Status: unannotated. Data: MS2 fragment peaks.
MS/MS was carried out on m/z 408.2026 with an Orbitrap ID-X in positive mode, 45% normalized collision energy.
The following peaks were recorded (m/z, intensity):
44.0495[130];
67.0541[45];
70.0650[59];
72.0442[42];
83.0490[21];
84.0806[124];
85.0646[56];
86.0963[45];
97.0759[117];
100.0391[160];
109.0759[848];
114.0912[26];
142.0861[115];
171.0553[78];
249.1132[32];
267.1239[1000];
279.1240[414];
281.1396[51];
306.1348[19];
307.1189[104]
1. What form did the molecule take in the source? [M+H]+
2. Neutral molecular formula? C22H25N5O3
3. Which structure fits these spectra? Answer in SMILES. Cc1cc(C)n(-c2nc(-c3ccccc3)cc(=O)n2CC(=O)NCC2CCCO2)n1
